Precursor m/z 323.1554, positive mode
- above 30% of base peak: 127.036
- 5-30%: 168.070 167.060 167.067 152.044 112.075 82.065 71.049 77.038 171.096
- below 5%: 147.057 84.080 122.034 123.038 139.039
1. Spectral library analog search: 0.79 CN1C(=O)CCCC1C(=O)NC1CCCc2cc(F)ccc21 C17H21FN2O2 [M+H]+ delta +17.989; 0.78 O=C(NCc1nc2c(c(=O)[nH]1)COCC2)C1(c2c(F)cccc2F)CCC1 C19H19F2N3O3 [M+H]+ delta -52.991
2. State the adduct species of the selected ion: [M+H]+
3. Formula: C17H20F2N2O2
4. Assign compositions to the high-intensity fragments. 167.067 C10H9F2+; 152.044 C9H6F2+; 127.036 C7H5F2+
5. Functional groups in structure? amide; lactam; benzene ring; aryl fluoride
6. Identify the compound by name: N-[(1R)-5,7-difluoro-1,2,3,4-tetrahydronaphthalen-1-yl]-1-methyl-6-oxopiperidine-2-carboxamide
7. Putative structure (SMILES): CN1C(=O)CCCC1C(=O)NC1CCCc2c(F)cc(F)cc21
8. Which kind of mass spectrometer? Bruker timsTOF Pro 2
9. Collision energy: 60 eV
10. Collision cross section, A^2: 178.7
